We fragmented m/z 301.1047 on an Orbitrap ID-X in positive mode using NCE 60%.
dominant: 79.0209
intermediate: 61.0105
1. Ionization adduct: [M+Na]+
2. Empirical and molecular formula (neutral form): C15H18O5
